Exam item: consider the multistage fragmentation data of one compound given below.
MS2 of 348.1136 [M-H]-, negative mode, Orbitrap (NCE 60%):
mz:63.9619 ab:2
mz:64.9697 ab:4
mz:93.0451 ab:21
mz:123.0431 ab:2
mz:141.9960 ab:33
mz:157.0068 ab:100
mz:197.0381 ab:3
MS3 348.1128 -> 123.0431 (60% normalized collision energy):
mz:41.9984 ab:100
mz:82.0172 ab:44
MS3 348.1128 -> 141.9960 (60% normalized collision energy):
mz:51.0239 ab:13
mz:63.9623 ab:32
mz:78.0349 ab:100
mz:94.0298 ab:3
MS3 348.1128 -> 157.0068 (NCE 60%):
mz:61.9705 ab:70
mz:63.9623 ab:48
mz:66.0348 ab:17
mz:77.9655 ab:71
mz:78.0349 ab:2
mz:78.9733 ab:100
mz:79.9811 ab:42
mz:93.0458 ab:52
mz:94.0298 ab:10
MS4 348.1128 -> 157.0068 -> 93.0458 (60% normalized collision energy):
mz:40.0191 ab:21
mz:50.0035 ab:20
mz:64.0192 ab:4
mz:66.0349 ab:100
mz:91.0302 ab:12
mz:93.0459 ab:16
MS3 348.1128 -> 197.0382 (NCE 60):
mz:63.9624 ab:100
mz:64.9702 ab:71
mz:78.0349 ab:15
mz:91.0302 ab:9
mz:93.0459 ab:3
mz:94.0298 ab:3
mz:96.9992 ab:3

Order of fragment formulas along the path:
C15H18N5O3S- -(C10H13N2O2S)-> C5H5N3O-
C15H18N5O3S- -(C10H14N4O)-> C5H4NO2S-
C15H18N5O3S- -(C10H13N3O)-> C5H5N2O2S- -(O2S)-> C5H5N2-
C15H18N5O3S- -(C7H9N3O)-> C8H9N2O2S-
MolecularFormula:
C15H19N5O3S
Annotated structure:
CCOc1nccnc1N1CCC(NS(=O)(=O)c2cccnc2)C1
Compound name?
N-[1-(3-ETHOXYPYRAZIN-2-YL)PYRROLIDIN-3-YL]PYRIDINE-3-SULFONAMIDE
